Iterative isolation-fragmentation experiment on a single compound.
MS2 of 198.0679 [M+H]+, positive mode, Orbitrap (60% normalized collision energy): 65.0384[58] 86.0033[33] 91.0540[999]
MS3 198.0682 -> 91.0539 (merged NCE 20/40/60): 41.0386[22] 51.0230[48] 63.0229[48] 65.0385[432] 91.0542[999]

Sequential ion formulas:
C10H13ClNO+ -(C3H6ClNO)-> C7H7+
- Formula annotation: C10H12ClNO
- SMILES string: O=C(CCCl)NCc1ccccc1
- Name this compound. Beclamide
